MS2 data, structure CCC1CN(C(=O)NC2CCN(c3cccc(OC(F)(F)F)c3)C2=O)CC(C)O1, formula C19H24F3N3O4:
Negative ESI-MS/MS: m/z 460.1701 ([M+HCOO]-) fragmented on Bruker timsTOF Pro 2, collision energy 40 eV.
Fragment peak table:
strong (>30%): 229.060 [C10H8F3N2O-] 285.050 [C12H8F3N2O3-]
medium (5-30%): 128.108 [C7H14NO-] 176.030 197.128 [C10H17N2O2-] 225.122
weak (<5%): 84.992 197.135 202.049 [C9H7F3NO-] 414.159
Collision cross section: 210.4
